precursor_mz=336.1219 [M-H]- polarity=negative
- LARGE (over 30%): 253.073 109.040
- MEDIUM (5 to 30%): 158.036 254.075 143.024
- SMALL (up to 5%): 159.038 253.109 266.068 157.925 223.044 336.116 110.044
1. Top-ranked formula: C16H15N7O2
2. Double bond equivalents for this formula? 13
3. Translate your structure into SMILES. Cn1nc(C(=O)Nc2cccc(-c3nnnn3C3CC3)c2)ccc1=O
4. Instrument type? Bruker timsTOF Pro 2
5. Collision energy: 40 eV
6. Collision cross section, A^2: 183.0
